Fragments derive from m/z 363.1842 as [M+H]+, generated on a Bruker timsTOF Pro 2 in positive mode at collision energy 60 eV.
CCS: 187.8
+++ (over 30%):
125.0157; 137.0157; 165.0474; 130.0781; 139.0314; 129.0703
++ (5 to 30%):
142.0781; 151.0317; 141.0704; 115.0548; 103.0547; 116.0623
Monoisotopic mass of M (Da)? 362.1761
Report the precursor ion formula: C20H28ClN2O2+
What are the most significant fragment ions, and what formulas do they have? 165.0474 C10H10Cl+, 151.0317 C9H8Cl+, 142.0781 C11H10+, 139.0314 C8H8Cl+, 137.0157 C8H6Cl+, 130.0781 C10H10+, 129.0703 C10H9+, 125.0157 C7H6Cl+
m/z 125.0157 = C7H6Cl+
What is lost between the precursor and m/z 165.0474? C10H18N2O2
Peaks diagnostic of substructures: 125.0157 = chlorobenzyl
Anyone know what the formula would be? C20H27ClN2O2
rdbe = 8
Which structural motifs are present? amide, secondary amine, benzene ring, piperidine, pyrrolidine, aryl chloride
Report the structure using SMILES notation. O=C(N1CCCC2(CCNC2)C1)C1(c2ccc(Cl)cc2)CCOCC1
